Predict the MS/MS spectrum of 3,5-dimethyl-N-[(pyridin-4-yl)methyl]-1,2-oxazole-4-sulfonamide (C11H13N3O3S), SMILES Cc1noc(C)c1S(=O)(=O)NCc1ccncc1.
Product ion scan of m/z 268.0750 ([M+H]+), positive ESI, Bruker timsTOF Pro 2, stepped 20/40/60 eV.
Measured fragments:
high: 107.0613 [C6H7N2+]	268.0756 [C11H14N3O3S+]	80.0503 [C5H6N+]
mid: 79.0425 [C5H5N+]
low: 93.0583 [C6H7N+]
Collision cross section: 162.2
